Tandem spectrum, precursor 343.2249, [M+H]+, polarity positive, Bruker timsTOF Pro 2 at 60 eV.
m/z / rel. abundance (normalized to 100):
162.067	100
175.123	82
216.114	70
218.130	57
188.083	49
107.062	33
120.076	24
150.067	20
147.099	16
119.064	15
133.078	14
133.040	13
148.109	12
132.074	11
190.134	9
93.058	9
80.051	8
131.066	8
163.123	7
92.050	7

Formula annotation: C18H26N6O. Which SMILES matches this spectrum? N(CCc1cnn(C)c1)C(=O)NCc1ccc(N2CCCCC2)nc1.
